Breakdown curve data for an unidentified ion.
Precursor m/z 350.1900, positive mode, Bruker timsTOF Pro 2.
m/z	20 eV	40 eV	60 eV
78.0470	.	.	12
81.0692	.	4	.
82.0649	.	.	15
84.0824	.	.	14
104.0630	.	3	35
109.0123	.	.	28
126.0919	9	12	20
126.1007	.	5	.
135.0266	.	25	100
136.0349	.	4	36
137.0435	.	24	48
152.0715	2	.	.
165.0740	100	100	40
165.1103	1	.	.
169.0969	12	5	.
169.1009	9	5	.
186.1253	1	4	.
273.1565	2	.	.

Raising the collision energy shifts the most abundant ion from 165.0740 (C10H13S+) to 135.0266 (C8H7S+).
ADDUCT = [M+H]+
FORMULA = C18H27N3O2S
SMILES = CCSc1ccc(C(C)NC(=O)N2CCC(CC(N)=O)CC2)cc1
